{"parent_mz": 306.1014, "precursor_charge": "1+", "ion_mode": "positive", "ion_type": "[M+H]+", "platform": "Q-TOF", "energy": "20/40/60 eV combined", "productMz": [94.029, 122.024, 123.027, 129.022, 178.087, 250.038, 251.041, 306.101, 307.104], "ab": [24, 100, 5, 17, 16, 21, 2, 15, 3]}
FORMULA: C15H16ClN3O2
GROUPS: amide, pyridine, aryl chloride
SMILES: CC(C)COc1ncccc1C(=O)Nc1ncccc1Cl
NAME: N-(3-chloropyridin-2-yl)-2-(2-methylpropoxy)pyridine-3-carboxamide
